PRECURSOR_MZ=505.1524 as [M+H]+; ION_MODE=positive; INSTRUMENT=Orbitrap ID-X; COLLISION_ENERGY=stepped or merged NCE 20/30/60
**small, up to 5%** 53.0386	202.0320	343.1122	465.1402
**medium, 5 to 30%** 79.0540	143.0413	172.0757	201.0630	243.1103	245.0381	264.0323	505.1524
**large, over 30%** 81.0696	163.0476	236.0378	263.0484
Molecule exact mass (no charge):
504.1443
Deduce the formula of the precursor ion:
C24H24F3N4O3S+
Propose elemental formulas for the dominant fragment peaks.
263.0484 C12H11N2O3S+, 163.0476 C6H6F3N2+, 81.0696 C6H9+
Which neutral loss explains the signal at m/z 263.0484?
C12H13F3N2
What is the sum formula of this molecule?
C24H23F3N4O3S
Detected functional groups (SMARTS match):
amide; aniline nitrogen; benzene ring; pyridine; trifluoromethyl
SMILES:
NC(=O)c1cc(-c2ccc(S(=O)(=O)C3CCC(Nc4ccc(C(F)(F)F)cn4)CC3)cc2)ccn1
What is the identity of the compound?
CCR6 inhibitor 1
